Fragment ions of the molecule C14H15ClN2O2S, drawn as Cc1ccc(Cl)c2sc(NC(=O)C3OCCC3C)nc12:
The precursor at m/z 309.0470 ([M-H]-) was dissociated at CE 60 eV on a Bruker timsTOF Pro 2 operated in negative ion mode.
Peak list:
INTERMEDIATE: 165.0216, 169.9844 [C7H5ClNS-], 197.9776. DOMINANT: 134.0056 [C7H4NS-], 159.0023 [C8H3N2S-], 161.0170, 195.9863, 196.9946 [C8H6ClN2S-].
CCS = 171.1
